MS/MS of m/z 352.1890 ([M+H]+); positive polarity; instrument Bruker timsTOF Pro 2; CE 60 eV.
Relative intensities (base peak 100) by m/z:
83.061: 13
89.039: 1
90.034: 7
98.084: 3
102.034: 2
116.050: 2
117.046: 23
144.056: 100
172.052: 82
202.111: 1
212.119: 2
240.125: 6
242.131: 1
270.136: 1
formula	C18H21N7O
smiles	CN1CCN(C(=O)c2ccc(-c3ncn[nH]3)cc2)CC1c1nccn1C
name	1-methyl-2-(1-methyl-1H-imidazol-2-yl)-4-[4-(1H-1,2,4-triazol-5-yl)benzoyl]piperazine
